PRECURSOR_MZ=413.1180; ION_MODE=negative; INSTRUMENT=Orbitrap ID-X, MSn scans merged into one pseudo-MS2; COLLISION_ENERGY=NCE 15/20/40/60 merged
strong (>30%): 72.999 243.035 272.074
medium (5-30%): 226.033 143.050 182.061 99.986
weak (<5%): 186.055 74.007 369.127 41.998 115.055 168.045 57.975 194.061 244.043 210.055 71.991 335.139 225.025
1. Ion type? [M-H]-
2. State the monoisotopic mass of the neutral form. 414.1249
3. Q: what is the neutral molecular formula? C21H22N2O5S
4. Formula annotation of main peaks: 369.127 C20H21N2O3S-; 272.074 C15H14NO2S-; 186.055 C11H8NO2-; 182.061 C12H8NO-; 99.986 C3H2NOS-; 74.007 C2H4NS-; 72.999 C2H3NS-; 41.998 CNO-
5. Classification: Carboxylic acids and derivatives / Amino acids, peptides, and analogues
6. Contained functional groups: carboxylic acid, amide, lactam, thioether, benzene ring
7. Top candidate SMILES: CCOc1ccc2ccccc2c1C(=O)NC1C(=O)N2C1SC(C)(C)C2C(=O)O
8. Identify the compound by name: nafcillin
